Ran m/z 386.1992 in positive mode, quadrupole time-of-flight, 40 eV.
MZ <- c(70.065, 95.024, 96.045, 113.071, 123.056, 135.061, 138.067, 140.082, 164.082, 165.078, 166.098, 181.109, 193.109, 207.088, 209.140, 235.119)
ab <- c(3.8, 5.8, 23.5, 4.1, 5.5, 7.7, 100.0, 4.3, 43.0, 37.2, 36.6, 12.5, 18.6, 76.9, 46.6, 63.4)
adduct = [M+H]+
formula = C20H24FN5O2
smiles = Fc1ccc(C2CC2NC(=O)N2CCN(c3nccc(OCC)n3)CC2)cc1
name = 4-(4-ethoxypyrimidin-2-yl)-N-[(1R,2S)-2-(4-fluorophenyl)cyclopropyl]piperazine-1-carboxamide
